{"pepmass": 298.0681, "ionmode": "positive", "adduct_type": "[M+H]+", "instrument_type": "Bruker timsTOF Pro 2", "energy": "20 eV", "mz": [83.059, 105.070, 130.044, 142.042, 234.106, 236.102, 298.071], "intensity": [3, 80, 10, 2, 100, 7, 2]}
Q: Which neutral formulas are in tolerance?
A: C12H15N3O2S2 (+0.9 ppm), C9H11ClF3N5O (+1.4 ppm), C12H7F4N5 (-9.9 ppm), C8H11N9S2 (+9.9 ppm); 54 CHNOPSFCl formulas within 10 ppm
Q: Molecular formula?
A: C12H15N3O2S2
Q: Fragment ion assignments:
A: 130.044 C4H8N3S+; 105.070 C8H9+
Q: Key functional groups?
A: sulfonamide, benzene ring
Q: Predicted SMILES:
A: CCc1nnc(NS(=O)(=O)Cc2ccccc2C)s1
